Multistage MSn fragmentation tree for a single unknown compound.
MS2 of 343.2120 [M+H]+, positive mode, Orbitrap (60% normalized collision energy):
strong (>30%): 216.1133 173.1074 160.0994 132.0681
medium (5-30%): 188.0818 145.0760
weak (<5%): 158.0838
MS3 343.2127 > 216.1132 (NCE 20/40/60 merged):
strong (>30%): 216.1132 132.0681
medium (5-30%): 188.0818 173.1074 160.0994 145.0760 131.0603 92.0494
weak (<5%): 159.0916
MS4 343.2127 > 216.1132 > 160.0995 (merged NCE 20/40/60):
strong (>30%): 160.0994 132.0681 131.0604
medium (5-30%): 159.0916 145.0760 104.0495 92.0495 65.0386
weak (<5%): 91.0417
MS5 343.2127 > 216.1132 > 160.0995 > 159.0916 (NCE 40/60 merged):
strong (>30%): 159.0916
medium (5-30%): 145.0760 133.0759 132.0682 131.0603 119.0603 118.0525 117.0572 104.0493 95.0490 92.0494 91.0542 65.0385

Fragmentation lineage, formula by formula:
C19H27N4O2+ -(C7H13NO)-> C12H14N3O+ -(C2H2NO)-> C10H12N2+ -(H)-> C10H11N2+
Q: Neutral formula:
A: C19H26N4O2
Q: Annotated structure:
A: CCn1c(CCNC(=O)N2CCC3(CCO3)CC2)nc2ccccc21
